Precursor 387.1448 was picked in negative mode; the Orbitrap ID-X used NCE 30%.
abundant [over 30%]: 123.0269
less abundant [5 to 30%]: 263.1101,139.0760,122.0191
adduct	[M-H]-
formula	C22H28O2S2
class	Lipids and lipid-like molecules > Fatty Acyls > Fatty acids and conjugates
groups	carboxylic acid; thioether; benzene ring
smiles	O=C(O)CCCCC(CCSCc1ccccc1)SCc1ccccc1
